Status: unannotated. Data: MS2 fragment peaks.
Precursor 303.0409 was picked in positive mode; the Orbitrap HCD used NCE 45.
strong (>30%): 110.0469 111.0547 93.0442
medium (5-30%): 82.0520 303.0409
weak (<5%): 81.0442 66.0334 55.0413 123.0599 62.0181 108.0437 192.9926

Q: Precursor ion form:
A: [M+H]+
Q: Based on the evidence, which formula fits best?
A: C12H9F3N2O2S
Q: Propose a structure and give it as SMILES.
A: Nc1cccnc1S(=O)(=O)c1cccc(C(F)(F)F)c1
